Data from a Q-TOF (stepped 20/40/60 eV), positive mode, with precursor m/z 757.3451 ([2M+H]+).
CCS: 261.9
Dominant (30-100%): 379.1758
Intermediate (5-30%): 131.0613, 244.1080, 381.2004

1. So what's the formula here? C21H22N4O3
2. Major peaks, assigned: 379.1758 C21H23N4O3+, 244.1080 C13H14N3O2+, 131.0613 C8H7N2+
3. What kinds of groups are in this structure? amide, lactam, methoxy, benzene ring, imidazole
4. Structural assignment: COc1cccc(N2CC(C(=O)N(C)Cc3nc4ccccc4[nH]3)CC2=O)c1
